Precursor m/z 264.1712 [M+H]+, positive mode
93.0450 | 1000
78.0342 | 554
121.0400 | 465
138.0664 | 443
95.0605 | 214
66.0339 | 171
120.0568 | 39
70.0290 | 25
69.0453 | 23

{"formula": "C14H21N3O2", "smiles": "CC(C)Nc1ccc(C(=O)NC2(C)CCOC2)cn1", "instrument": "Bruker timsTOF Pro 2", "collision_energy": "60 eV", "ccs": "172.1"}
